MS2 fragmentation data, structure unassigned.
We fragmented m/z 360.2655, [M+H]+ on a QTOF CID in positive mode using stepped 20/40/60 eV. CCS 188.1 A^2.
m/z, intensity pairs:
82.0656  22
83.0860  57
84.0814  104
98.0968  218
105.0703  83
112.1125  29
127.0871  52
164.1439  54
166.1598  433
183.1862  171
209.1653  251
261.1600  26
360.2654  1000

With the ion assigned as [M+H]+, the free molecule has mass 360.2655 - 1.0073 = 359.2582.
Mass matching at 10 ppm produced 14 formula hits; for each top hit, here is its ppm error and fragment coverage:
C18H34FN3O3 -0.5 ppm, 93%
C21H33N3O2 +2.6 ppm, 98%
C18H37N3O2S -6.7 ppm, 93%
C14H30FN9O +6.9 ppm, 98%
Tied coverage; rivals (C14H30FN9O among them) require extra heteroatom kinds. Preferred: C21H33N3O2, +2.6 ppm, RDBE 7.
Can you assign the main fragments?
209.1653 C12H21N2O+, loss of C9H13NO
183.1862 C11H23N2+, loss of C10H11NO2
166.1598 C11H20N+, loss of C10H14N2O2
164.1439 C11H18N+, loss of C10H16N2O2
127.0871 C6H11N2O+, loss of C15H23NO
105.0703 C8H9+, loss of C13H25N3O2
98.0968 C6H12N+, loss of C15H22N2O2
84.0814 C5H10N+, loss of C16H24N2O2; tetrahydropyridinium (piperidine type)
83.0860 C6H11+, loss of C15H23N3O2
So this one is 1-[1-(cyclopentylmethyl)piperidin-4-yl]-3-{[3-(methoxymethyl)phenyl]methyl}urea, C21H33N3O2, with SMILES C1CCCC1CN1CCC(NC(=O)NCc2cccc(COC)c2)CC1.
